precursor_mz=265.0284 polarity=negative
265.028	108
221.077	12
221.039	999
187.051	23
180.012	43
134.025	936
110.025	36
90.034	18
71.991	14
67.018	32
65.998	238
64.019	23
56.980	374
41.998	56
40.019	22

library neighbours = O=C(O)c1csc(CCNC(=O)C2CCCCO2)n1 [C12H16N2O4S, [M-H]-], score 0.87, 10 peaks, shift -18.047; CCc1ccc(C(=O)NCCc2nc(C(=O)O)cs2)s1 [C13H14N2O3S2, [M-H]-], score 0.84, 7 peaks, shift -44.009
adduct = [M-H]-
neutral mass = 266.0361
formula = C11H10N2O4S
fragments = 221.039 C10H9N2O2S-; 110.025 C5H4NO2-; 67.018 C4H3O-; 41.998 CNO-
diagnostic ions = 41.998 = cyanate
groups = carboxylic acid; amide; furan; thiazole
smiles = O=C(O)c1csc(CCNC(=O)c2ccco2)n1
instrument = Orbitrap ID-X
collision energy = NCE 15/20/60 merged
